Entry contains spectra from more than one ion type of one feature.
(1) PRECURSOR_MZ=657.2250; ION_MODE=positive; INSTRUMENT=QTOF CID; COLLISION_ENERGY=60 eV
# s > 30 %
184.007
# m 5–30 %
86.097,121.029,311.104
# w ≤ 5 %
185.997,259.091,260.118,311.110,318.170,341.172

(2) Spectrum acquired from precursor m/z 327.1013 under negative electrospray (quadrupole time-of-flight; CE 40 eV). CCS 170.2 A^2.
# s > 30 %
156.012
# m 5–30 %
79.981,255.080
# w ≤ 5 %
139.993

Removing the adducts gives 328.1089 from 657.2250 as [2M+H]+; 328.1086 from 327.1013 as [M-H]-.
1. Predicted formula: C14H20N2O5S
2. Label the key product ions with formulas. from the [M-H]- precursor, 255.080 C11H15N2O3S-; 156.012 C6H6NO2S-; 139.993 C6H4O2S-; 79.981 H2NO2S-
3. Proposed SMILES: CC(C)CN(CCC(=O)O)C(=O)c1ccc(S(N)(=O)=O)cc1
4. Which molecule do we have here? 3-[N-(2-methylpropyl)-1-(4-sulfamoylphenyl)formamido]propanoic acid
